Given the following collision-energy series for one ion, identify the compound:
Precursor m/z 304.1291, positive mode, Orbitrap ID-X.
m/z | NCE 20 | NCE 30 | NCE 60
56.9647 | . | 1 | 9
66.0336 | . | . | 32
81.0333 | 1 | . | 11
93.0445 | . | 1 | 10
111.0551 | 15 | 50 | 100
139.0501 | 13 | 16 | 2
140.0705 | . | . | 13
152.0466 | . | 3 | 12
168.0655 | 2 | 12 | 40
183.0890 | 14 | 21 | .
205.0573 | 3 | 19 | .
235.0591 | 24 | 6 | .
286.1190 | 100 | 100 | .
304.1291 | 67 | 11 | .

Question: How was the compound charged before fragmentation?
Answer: [M+H]+
Question: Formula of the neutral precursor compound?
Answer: C15H17N3O4
Question: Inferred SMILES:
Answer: COc1cc(NC(=O)c2cncc(C)n2)cc(OC)c1OC
Question: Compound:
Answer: 6-Methyl-N-(3,4,5-trimethoxyphenyl)pyrazine-2-carboxamide
